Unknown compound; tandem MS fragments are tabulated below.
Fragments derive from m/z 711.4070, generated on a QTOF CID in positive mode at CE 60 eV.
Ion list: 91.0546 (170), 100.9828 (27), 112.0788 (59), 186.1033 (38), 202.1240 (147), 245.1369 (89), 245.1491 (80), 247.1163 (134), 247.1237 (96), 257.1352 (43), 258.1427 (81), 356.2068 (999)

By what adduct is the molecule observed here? [2M+H]+. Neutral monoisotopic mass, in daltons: 355.2008. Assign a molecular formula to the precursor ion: C38H51N10O4+. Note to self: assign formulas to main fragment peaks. 356.2068 C19H26N5O2+, 202.1240 C13H16NO+, 91.0546 C7H7+. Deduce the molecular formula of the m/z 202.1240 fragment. C13H16NO+. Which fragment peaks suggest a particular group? 91.0546 = benzyl/tropylium. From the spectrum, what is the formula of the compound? C19H25N5O2. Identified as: (3S,4S)-1-benzyl-4-methyl-N-{1-[(methylcarbamoyl)methyl]-1H-pyrazol-4-yl}pyrrolidine-3-carboxamide. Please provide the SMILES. c1(NC(=O)C2CN(Cc3ccccc3)CC2C)cnn(CC(=O)NC)c1.
